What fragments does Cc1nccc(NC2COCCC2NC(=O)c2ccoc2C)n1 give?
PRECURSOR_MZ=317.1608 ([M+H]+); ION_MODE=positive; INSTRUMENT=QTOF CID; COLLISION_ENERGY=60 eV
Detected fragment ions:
81.0453	3
83.0497	3
93.0454	5
94.0527	5
94.0657	3
95.0609	13
109.0289	100
109.0767	6
110.0720	24
122.0716	10
136.0874	12
162.1029	2
164.0829	5
